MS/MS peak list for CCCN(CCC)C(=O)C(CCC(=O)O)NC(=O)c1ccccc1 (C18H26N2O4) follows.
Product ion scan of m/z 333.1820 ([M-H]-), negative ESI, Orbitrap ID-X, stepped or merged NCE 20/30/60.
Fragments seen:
333.1807	100 [C18H25N2O4-];
121.0293	59;
116.0503	35 [C8H6N-];
232.0607	33 [C12H10NO4-];
160.0403	31 [C9H6NO2-];
188.0714	26 [C11H10NO2-];
261.1599	24 [C15H21N2O2-];
120.0453	17 [C7H6NO-];
71.0135	14 [C3H3O2-];
41.9982	7 [CNO-];
170.0609	6 [C11H8NO-];
289.1912	5 [C17H25N2O2-];
160.0766	5 [C10H10NO-];
168.1391	4 [C10H18NO-];
144.0818	2 [C10H10N-];
132.0453	2 [C8H6NO-]
